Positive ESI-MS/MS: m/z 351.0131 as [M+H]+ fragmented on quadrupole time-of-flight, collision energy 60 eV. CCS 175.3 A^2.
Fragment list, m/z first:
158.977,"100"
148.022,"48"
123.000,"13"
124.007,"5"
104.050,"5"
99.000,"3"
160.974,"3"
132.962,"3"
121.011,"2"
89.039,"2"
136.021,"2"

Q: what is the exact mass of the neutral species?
350.0047
Which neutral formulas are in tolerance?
C16H12Cl2N2OS (+3.1 ppm), C17H10ClF2O2P (-4.8 ppm), C9H13Cl2FN2O7 (-7.3 ppm); 139 CHNOPSFCl formulas within 10 ppm
Which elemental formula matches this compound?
C16H12Cl2N2OS
Report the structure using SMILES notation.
O=C(Cc1c(Cl)cccc1Cl)NCc1nc2ccccc2s1
Record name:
N-[(1,3-benzothiazol-2-yl)methyl]-2-(2,6-dichlorophenyl)acetamide
